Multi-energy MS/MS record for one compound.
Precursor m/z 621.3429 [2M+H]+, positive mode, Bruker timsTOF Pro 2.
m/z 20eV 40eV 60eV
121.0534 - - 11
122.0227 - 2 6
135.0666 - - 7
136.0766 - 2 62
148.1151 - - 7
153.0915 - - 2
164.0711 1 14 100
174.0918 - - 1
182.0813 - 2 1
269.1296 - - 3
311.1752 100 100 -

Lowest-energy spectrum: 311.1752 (C19H23N2O2+) on top. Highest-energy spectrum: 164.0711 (C9H10NO2+) on top.
Fragments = 311.1752 C19H23N2O2+, 164.0711 C9H10NO2+, 136.0766 C8H10NO+
Formula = C19H22N2O2
Smiles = CCCOc1cccnc1C(=O)N1CCc2cc(C)c(C)cc21
